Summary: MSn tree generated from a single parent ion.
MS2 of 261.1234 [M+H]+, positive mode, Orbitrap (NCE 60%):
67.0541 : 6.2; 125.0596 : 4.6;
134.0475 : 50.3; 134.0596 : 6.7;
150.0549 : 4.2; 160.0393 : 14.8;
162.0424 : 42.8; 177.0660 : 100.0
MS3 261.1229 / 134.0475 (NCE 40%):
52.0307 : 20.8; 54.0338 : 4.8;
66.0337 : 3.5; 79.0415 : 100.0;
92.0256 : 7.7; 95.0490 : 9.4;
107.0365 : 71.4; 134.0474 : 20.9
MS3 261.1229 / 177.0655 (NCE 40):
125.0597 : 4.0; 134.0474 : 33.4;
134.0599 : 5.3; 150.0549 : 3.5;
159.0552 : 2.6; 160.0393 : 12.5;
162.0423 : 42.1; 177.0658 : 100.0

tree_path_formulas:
C14H17N2O3+, minus C7H11O2 gives C7H6N2O+
C14H17N2O3+, minus C5H8O gives C9H9N2O2+
Question: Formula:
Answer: C14H16N2O3
Question: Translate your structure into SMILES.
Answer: COc1ccc2c(=O)n(CC3(O)CCC3)cnc2c1
